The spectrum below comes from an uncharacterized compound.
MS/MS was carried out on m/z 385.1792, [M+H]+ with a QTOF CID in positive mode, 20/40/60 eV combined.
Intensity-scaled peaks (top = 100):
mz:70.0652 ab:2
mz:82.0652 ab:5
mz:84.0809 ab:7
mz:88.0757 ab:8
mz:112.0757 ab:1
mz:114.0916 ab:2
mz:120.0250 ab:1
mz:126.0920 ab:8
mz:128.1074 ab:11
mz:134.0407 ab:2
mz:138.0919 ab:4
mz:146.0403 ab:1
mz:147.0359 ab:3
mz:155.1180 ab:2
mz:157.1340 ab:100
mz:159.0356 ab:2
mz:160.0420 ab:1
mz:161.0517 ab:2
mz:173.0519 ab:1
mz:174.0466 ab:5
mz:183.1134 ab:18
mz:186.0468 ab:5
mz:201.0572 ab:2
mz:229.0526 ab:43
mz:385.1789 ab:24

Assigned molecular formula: C19H21FN6O2
Deduced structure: CN1CCOC2CCN(C(=O)Nc3ccn(-c4cccc(F)c4C#N)n3)CC21
